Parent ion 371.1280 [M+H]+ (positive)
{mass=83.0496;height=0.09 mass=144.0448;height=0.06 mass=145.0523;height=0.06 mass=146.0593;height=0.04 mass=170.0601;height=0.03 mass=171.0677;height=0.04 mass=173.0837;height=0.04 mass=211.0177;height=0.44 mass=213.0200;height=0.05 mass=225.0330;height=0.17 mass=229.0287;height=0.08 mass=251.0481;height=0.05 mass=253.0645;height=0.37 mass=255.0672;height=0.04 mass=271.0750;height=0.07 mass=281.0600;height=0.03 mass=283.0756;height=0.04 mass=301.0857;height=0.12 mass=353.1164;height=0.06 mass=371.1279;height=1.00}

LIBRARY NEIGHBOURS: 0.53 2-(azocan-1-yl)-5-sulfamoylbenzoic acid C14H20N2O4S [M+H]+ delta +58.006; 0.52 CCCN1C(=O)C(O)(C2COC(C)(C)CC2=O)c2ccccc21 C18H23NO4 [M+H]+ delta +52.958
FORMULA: C16H22N2O6S
FRAGMENTS: 301.0857 C12H17N2O5S+; 271.0750 C11H15N2O4S+; 253.0645 C11H13N2O3S+; 225.0330 C9H9N2O3S+; 83.0496 C5H7O+
GROUPS: carboxylic acid; aniline nitrogen; sulfonamide; benzene ring; morpholine
SMILES: CCC1CN(c2ccc(S(N)(=O)=O)cc2C(=O)O)CC2(CCOC2)O1
INSTRUMENT: Bruker timsTOF Pro 2
COLLISION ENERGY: stepped 20/40/60 eV
CCS: 188.8
